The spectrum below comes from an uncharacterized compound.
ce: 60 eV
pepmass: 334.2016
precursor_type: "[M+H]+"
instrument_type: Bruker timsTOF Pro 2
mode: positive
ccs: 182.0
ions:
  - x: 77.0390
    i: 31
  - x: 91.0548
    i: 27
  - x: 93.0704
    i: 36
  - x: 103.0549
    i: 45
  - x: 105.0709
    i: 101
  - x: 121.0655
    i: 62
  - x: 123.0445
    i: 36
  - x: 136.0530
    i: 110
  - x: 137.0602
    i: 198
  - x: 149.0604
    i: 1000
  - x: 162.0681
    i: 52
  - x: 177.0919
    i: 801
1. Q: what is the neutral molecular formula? C19H27NO4
2. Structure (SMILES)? O1CCOc2cc(C(C)(C)C(=O)NC3CCOC(C)(C)C3)ccc21
